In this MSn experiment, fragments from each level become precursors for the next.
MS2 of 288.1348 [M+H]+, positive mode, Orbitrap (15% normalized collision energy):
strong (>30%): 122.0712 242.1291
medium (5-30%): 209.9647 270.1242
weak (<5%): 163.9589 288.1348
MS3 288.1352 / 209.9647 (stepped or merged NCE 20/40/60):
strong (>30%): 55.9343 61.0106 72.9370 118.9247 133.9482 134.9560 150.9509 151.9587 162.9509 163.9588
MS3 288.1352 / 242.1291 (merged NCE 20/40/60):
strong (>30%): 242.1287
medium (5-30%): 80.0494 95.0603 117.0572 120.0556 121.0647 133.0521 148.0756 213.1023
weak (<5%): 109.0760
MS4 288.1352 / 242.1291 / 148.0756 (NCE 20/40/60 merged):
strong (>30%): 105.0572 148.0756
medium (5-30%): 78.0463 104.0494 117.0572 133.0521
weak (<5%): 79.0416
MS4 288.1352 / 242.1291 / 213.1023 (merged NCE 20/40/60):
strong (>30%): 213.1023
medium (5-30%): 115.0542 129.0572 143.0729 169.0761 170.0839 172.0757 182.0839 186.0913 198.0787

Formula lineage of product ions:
C15H18N3O3+, minus CH2O2 gives C14H16N3O+, minus C5H6N2 gives C9H10NO+
C15H18N3O3+, minus CH2O2 gives C14H16N3O+, minus CH3N gives C13H13N2O+
Composition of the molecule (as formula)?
C15H17N3O3
Canonical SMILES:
COc1cccc(C(O)C(=O)N2CCc3cn[nH]c3C2)c1
